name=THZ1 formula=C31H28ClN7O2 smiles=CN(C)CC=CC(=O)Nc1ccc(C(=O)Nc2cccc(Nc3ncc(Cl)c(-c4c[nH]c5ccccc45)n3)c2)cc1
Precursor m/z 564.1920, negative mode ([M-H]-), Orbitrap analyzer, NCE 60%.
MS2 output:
- (132.056 9%)
- (158.036 4%)
- (251.093 100%)
- (360.064 17%)
- (453.123 11%)
